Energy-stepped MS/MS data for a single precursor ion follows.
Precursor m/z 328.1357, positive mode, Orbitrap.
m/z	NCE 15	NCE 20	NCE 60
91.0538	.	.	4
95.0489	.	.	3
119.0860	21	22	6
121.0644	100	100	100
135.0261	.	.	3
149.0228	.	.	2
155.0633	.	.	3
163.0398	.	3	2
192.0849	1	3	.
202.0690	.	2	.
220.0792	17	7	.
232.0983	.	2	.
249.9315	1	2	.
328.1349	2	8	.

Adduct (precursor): [M+H]+. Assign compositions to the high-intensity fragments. 220.0792 C12H14NOS+; 121.0644 C8H9O+; 119.0860 C9H11+. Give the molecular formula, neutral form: C19H21NO2S. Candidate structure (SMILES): CCc1ccc(C2SCC(=O)N2Cc2ccc(OC)cc2)cc1.
